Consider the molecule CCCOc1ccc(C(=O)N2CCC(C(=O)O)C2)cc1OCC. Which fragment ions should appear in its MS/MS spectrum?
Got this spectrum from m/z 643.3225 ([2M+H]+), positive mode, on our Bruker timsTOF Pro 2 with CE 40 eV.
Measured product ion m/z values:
>30%:
207.1013 [C12H15O3+] 322.1661 [C17H24NO5+]
5-30%:
165.0548 [C9H9O3+]
<5%:
142.0495 [C6H8NO3+] 176.0704 [C10H10NO2+]
Ion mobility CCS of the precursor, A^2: 247.3
